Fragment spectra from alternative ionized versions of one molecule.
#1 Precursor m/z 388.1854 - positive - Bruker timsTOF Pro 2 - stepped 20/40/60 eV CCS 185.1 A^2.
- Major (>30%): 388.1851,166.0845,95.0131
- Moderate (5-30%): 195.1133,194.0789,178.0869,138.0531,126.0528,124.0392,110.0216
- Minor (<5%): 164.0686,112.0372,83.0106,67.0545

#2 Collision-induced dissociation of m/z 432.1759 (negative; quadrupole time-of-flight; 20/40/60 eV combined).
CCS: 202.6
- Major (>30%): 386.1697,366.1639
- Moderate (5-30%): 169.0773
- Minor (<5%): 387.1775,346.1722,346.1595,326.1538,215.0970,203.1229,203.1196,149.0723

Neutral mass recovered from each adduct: 387.1781 from 388.1854 as [M+H]+, 387.1777 from 432.1759 as [M+HCOO]-.
1. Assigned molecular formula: C18H24F3N3O3
2. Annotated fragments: from the [M+HCOO]- precursor, 386.1697 C18H23F3N3O3-, 366.1639 C18H22F2N3O3-
3. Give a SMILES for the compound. O=C(NC1CCN(C(=O)c2ccco2)CC1)C1CCCN(CC(F)(F)F)C1
